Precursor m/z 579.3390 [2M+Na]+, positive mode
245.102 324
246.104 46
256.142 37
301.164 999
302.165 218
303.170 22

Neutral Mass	278.1743
Formula	C14H22N4O2
Fragments	301.164 C14H22N4NaO2+; 256.142 C13H19N3NaO+; 245.102 C10H14N4NaO2+
Smiles	CC(NC(=O)c1cc(C2CC2)nn1C(C)(C)C)C(N)=O
Instrument	Bruker timsTOF Pro 2
Collision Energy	60 eV
Ccs	255.7
